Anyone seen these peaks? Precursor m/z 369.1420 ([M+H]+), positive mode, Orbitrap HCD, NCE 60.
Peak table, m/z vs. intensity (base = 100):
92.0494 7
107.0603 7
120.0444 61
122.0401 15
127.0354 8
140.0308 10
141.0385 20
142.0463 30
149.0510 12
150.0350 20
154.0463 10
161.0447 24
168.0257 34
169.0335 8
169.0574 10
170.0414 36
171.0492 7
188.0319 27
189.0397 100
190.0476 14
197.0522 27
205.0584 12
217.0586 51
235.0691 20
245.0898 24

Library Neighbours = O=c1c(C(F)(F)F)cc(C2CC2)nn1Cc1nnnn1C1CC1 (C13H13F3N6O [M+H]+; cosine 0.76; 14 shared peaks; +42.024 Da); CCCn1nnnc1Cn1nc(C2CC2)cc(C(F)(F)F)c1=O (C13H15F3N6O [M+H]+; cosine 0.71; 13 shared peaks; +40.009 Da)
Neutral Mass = 368.1348
Formula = C18H19F3N2O3
Smiles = COc1ccc(OCCCn2nc(C3CC3)cc(C(F)(F)F)c2=O)cc1
